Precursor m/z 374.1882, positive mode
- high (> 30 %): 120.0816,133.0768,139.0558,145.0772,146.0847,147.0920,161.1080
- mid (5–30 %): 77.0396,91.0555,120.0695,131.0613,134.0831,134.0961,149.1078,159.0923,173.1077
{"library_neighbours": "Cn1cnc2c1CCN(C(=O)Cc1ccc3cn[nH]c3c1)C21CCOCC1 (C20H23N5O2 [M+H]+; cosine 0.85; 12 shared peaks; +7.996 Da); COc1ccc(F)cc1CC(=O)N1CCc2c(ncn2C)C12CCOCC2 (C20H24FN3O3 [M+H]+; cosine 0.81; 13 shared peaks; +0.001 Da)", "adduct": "[M+H]+", "neutral_mass": "373.1802", "formula": "C20H24FN3O3", "rdbe": "10", "smiles": "COc1ccc(CC(=O)N2CCc3c(ncn3C)C23CCOCC3)c(F)c1", "instrument": "Bruker timsTOF Pro 2", "collision_energy": "60 eV", "ccs": "279.7"}
